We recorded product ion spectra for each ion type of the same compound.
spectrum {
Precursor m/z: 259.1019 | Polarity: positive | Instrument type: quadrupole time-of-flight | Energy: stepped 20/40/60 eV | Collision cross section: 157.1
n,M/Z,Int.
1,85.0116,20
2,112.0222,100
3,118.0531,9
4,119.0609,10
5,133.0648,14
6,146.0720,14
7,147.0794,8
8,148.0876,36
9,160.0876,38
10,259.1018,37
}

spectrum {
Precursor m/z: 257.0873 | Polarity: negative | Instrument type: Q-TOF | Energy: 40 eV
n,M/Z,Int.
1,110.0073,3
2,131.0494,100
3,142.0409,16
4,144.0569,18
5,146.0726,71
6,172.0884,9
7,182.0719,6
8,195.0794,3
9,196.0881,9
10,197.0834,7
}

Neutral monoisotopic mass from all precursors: 258.0946 from 259.1019 as [M+H]+, 258.0946 from 257.0873 as [M-H]-.
Q: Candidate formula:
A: C13H14N4S
Q: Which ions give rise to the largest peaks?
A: from the [M+H]+ precursor, 160.0876 C9H10N3+; 148.0876 C8H10N3+; 146.0720 C8H8N3+; 133.0648 C7H7N3+; 112.0222 C5H6NS+
Q: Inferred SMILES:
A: c1nc(C)c(CN(C)c2nc3ccccc3[nH]2)s1
